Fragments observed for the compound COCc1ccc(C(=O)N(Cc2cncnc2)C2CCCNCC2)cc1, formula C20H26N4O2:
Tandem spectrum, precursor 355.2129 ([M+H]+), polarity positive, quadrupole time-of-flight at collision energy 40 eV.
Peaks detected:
Big peaks (over 30%): 149.0602 [C9H9O2+]; 98.0968 [C6H12N+]. Mid-size peaks (5 to 30%): 89.0386 [C7H5+]. Small peaks (up to 5%): 121.0654 [C8H9O+].
CCS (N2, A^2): 193.2
